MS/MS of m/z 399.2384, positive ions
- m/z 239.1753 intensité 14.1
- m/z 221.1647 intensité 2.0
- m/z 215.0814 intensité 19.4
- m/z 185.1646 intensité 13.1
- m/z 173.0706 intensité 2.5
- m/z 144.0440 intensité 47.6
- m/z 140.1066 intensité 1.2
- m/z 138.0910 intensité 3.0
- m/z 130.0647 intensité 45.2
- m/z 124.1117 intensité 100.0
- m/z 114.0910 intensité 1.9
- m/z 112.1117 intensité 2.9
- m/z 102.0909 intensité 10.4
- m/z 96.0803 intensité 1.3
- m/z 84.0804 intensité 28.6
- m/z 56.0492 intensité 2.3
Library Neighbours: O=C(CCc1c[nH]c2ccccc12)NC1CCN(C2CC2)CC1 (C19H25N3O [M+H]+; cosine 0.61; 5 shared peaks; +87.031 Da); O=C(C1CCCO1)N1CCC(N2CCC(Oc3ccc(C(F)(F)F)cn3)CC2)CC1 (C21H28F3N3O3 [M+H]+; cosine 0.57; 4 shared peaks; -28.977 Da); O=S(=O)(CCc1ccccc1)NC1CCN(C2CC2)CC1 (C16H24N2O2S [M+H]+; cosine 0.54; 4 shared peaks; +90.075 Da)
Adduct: [M+H]+
Formula: C22H30N4O3
Diagnostic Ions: 84.0804 = tetrahydropyridinium (piperidine type)
Smiles: CC1(O)CCN(C2CCN(C(=O)CCNC(=O)c3cc4ccccc4[nH]3)CC2)C1
Instrument: Orbitrap ID-X
Collision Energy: NCE 45
